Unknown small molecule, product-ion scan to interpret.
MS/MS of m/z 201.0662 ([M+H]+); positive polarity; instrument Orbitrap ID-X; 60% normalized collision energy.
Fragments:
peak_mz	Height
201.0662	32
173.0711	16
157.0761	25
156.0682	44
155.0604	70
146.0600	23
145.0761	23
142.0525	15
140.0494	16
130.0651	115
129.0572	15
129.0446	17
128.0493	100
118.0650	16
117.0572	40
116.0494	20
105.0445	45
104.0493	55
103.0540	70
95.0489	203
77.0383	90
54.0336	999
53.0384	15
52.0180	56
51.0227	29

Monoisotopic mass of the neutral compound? 200.0586. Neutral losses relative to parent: CH2O2 (formic acid (or H2O + CO)) to 155.0604. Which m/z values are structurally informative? 77.0383 = phenyl. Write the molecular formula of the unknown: C11H8N2O2. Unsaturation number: 9. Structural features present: carboxylic acid; benzene ring. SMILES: O=C(O)c1cnnc(-c2ccccc2)c1.
